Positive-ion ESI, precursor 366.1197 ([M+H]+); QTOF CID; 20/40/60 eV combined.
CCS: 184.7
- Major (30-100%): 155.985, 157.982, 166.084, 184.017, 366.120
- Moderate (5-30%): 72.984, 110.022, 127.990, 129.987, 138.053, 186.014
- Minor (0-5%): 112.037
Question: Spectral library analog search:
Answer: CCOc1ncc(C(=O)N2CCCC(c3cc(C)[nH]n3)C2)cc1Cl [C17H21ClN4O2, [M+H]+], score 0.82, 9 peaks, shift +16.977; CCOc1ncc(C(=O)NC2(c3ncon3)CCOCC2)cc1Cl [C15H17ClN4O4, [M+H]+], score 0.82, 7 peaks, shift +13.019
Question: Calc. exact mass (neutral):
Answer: 365.1118
Question: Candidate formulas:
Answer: C15H19ClF3N3O2 (+1.7 ppm), C21H14F3N3 (-4.3 ppm), C16H20N3O5P (-4.5 ppm), C18H18ClF2N3O (+4.9 ppm), C16H25Cl2NO4 (-10.0 ppm); 102 CHNOPSFCl formulas within 10 ppm
Question: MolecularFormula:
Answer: C15H19ClF3N3O2
Question: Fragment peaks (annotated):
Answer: 184.017 C8H7ClNO2+; 166.084 C7H11F3N+; 155.985 C6H3ClNO2+; 138.053 C5H7F3N+; 127.990 C5H3ClNO+; 112.037 C3H5F3N+; 110.022 C3H3F3N+
Question: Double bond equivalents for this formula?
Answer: 6
Question: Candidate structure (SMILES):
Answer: CCOc1ncc(C(=O)NC2CCCN(CC(F)(F)F)C2)cc1Cl
Question: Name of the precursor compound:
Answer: 5-chloro-6-ethoxy-N-[1-(2,2,2-trifluoroethyl)piperidin-3-yl]pyridine-3-carboxamide
